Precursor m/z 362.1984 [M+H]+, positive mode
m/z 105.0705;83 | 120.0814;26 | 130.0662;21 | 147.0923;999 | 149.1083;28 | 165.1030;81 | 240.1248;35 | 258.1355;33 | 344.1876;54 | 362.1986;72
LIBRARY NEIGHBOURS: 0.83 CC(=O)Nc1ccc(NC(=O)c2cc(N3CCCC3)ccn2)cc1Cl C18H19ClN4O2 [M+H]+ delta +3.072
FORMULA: C21H23N5O
SMILES: O=C(Nc1ccnn1CCc1ccccc1)c1cc(N2CCCC2)ccn1
INSTRUMENT: Bruker timsTOF Pro 2
COLLISION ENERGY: 40 eV
